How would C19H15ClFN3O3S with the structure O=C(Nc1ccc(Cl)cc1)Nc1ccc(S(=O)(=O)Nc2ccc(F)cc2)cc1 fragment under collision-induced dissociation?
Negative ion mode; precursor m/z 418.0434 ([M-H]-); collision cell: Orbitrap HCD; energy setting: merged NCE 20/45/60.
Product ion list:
107.0371 (25), 109.0327 (39), 110.0405 (14), 155.0039 (32), 172.9944 (44), 265.0442 (100), 291.0235 (13), 418.0429 (32)
